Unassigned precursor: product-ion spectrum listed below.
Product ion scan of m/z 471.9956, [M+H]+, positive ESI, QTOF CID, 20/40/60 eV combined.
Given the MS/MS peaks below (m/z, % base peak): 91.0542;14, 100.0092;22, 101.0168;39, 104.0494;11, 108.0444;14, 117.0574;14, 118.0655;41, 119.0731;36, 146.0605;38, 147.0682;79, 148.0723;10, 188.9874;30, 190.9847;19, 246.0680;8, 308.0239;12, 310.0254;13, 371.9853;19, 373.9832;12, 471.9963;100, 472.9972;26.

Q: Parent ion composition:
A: C18H16Cl2N3O4S2+
Q: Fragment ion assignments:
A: 146.0605 C9H8NO+; 118.0655 C8H8N+; 101.0168 C3H5N2S+
Q: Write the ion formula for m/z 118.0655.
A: C8H8N+
Q: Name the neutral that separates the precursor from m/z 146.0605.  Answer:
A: C9H8Cl2N2O3S2
Q: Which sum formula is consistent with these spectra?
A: C18H15Cl2N3O4S2
Q: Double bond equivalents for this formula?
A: 12
Q: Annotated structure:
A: CC(Oc1ccc(Cl)cc1Cl)C(=O)Nc1ccc(S(=O)(=O)Nc2nccs2)cc1
